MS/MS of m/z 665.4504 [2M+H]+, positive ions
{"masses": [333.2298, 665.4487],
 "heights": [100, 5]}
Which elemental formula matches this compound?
C18H28N4O2
Which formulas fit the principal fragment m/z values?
333.2298 C18H29N4O2+
Which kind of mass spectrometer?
Bruker timsTOF Pro 2
CE:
20 eV
Collision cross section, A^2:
276.8
